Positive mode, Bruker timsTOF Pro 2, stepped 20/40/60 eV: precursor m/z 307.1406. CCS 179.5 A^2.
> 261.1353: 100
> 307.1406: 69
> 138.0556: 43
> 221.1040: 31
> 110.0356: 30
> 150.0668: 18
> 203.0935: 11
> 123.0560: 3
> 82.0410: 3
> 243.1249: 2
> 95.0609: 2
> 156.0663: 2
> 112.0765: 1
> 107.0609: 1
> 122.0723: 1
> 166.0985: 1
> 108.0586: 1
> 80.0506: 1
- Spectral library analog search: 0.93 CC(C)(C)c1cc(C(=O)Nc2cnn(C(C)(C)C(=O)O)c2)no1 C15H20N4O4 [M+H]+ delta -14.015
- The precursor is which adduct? [M+H]+
- Possible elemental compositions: C14H18N4O4 (+1.7 ppm), C10H22F3N2O3P (+4.3 ppm), C13H23ClN2O4 (-4.3 ppm), C16H25Cl2F (+5.2 ppm); 28 CHNOPSFCl formulas within 10 ppm
- Neutral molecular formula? C14H18N4O4
- Composition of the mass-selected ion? C14H19N4O4+
- So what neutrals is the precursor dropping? CH2O2 (formic acid (or H2O + CO)) to 261.1353
- Tentative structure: CC(C)c1cc(C(=O)Nc2cnn(C(C)(C)C(=O)O)c2)no1
- Name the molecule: 2-methyl-2-{4-[5-(propan-2-yl)-1,2-oxazole-3-amido]-1H-pyrazol-1-yl}propanoic acid
